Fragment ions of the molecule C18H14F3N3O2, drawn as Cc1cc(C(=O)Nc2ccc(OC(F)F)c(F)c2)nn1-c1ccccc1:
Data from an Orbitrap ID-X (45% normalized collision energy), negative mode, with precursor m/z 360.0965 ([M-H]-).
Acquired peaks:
S >30%: 92.050, 157.076. M 5-30%: 64.019, 116.050.
